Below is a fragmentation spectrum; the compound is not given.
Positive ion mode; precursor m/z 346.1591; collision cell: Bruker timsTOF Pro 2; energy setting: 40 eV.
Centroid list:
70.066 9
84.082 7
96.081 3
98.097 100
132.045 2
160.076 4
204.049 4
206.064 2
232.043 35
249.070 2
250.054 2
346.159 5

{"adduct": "[M+H]+", "fragments": "232.043 C12H10NO2S+; 204.049 C11H10NOS+; 98.097 C6H12N+; 96.081 C6H10N+; 84.082 C5H10N+; 70.066 C4H8N+", "diagnostic_ions": "70.066 = pyrrolinium (proline/pyrrolidine immonium)", "formula": "C18H23N3O2S", "rdbe": "9", "groups": "amide, tertiary amine, benzene ring, pyrrolidine, thiazole", "name": "2-(4-ethoxyphenyl)-N-[(1-methylpyrrolidin-2-yl)methyl]-1,3-thiazole-4-carboxamide", "smiles": "CCOc1ccc(-c2nc(C(=O)NCC3CCCN3C)cs2)cc1"}
